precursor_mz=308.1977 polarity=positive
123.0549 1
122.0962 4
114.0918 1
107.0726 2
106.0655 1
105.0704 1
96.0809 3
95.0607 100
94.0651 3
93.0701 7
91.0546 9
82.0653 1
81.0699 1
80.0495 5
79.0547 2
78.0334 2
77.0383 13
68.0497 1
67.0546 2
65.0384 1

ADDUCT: [M+H]+
FORMULA: C16H25N3O3
PRECURSOR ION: C16H26N3O3+
SMILES: CCOC1CC(O)C12CCN(C(=O)Cc1cc(C)[nH]n1)CC2
INSTRUMENT: Bruker timsTOF Pro 2
COLLISION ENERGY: 60 eV
CCS: 176.4
